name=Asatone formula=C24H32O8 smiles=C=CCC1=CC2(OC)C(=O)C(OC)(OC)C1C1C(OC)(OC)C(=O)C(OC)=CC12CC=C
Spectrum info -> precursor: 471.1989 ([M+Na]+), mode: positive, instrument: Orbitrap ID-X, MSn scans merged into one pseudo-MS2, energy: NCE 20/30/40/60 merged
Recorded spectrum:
strong (>30%): 176.0443 216.0757 217.0835 247.0940
medium (5-30%): 215.0678 471.1992
weak (<5%): 184.0494 408.1552
